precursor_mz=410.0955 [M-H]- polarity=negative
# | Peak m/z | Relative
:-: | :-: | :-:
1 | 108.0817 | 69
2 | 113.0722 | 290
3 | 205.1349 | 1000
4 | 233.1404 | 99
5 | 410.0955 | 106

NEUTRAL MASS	411.1035
CANDIDATE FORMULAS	C16H21N5O4S2 (-1.8 ppm), C21H18FN3O3S (-6.1 ppm), C19H12F3N7O (-6.7 ppm), C12H27ClFN3O5S2 (-9.0 ppm); 199 CHNOPSFCl formulas within 10 ppm
FORMULA	C16H21N5O4S2
SMILES	C#CCCC1(CCNC(=O)C2CCCN2S(=O)(=O)c2sc(=O)[nH]c2C)N=N1
INSTRUMENT	Bruker timsTOF Pro 2
COLLISION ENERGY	20/40/60 eV combined
CCS	187.4
